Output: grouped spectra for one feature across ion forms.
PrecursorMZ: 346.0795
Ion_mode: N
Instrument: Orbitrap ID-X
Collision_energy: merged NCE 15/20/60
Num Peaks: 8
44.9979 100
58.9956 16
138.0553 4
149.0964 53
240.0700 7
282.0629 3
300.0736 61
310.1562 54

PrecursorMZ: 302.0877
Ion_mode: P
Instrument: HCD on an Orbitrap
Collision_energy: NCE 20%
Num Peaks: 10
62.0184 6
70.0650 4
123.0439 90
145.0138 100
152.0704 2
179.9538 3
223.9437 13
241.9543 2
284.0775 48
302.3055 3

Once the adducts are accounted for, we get 301.0813 from 346.0795 as [M+HCOO]-, 301.0804 from 302.0877 as [M+H]+.
Q: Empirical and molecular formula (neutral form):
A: C13H19NO3S2
Q: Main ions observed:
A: from the [M+HCOO]- precursor, 300.0736 C13H18NO3S2-; 240.0700 C11H14NO3S-; 58.9956 C2H3S-
Q: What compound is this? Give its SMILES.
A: Cc1cc(C(=O)NCC2(O)CSCCSC2)c(C)o1
Q: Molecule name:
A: N-[(6-Hydroxy-1,4-dithiepan-6-yl)methyl]-2,5-dimethylfuran-3-carboxamide
